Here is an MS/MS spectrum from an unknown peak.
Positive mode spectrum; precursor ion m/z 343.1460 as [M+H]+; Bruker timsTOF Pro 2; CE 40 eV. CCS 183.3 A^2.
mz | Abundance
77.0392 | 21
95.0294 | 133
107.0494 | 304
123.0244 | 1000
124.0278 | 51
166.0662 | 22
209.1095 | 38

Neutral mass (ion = [M+H]+): 343.1460 - 1.0073 = 342.1387 Da.
formula_candidates=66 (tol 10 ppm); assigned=C19H19FN2O3; error=+2.2 ppm; rdbe=11
Interpreting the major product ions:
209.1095 C11H14FN2O+, loss of C8H6O2
123.0244 C7H4FO+, loss of C12H16N2O2
107.0494 C7H7O+, loss of C12H13FN2O2
95.0294 C6H4F+, loss of C13H16N2O3
Name: 1-[4-(4-fluorobenzoyl)piperazin-1-yl]-2-(3-hydroxyphenyl)ethan-1-one; Formula: C19H19FN2O3; SMILES: O=C(Cc1cccc(O)c1)N1CCN(C(=O)c2ccc(F)cc2)CC1
